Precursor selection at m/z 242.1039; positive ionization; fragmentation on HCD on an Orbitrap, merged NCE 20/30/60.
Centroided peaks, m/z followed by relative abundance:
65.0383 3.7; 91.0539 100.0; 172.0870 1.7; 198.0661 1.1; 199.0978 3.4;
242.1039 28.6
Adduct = [M+H]+
Neutral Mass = 241.0964
Formula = C12H11N5O
Fragments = 199.0978 C11H11N4+, 91.0539 C7H7+
Class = Organoheterocyclic compounds > Imidazopyrimidines > Purines and purine derivatives
Groups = benzene ring; imidazole; pyrimidine
Smiles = Nc1nc(OCc2ccccc2)c2[nH]cnc2n1
Name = o6-benzylguanine
